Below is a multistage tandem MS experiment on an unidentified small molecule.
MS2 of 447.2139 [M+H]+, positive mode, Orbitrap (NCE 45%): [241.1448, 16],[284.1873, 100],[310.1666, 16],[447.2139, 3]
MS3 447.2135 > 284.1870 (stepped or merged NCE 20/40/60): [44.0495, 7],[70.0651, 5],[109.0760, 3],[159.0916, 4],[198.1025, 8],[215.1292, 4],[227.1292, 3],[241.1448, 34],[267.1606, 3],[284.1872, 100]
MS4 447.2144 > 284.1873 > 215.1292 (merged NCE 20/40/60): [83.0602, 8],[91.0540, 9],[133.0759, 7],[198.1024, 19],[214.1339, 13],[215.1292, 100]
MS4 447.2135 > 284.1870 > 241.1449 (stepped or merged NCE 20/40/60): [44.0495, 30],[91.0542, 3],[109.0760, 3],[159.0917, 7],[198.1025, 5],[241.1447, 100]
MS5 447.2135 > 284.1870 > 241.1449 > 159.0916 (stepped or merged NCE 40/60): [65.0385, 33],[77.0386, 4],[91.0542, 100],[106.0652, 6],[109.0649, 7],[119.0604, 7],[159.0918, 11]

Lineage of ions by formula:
C24H27N6O3+ -(C8H5NO3)-> C16H22N5+ -(C4H7N)-> C12H15N4+
C24H27N6O3+ -(C8H5NO3)-> C16H22N5+ -(C2H5N)-> C14H17N4+ -(C4H6N2)-> C10H11N2+
Empirical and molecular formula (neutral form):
C24H26N6O3
SMILES:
Cc1ccc(Nc2nc(C)cc(N3CCN(C(=O)Nc4ccc5c(c4)OCO5)CC3)n2)cc1
Which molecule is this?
N-(2H-1,3-BENZODIOXOL-5-YL)-4-{6-METHYL-2-[(4-METHYLPHENYL)AMINO]PYRIMIDIN-4-YL}PIPERAZINE-1-CARBOXAMIDE
